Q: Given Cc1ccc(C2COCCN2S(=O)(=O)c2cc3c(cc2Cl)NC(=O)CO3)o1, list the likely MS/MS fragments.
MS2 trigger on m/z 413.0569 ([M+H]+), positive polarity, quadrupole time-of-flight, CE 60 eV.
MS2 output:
90.0336[16] = C6H4N+;98.9995[24] = C5H4Cl+;111.9951[19] = C5H3ClN+;119.0358[11];126.0109[19] = C6H5ClN+;139.9899[34] = C6H3ClNO+;142.0058[18] = C6H5ClNO+;154.0059[11] = C7H5ClNO+;170.0009[51] = C7H5ClNO2+;182.0009[100] = C8H5ClNO2+;197.9951[20]
Ion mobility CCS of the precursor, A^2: 194.0
